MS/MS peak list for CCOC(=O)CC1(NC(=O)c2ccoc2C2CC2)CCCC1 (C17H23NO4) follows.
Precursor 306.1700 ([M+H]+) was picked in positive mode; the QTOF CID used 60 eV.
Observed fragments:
77.040 : 100 | 79.055 : 53 | 107.050 : 49 | 81.071 : 11 | 135.045 : 10 | 124.040 : 4 | 95.014 : 4 | 109.066 : 3
CCS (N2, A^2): 173.4
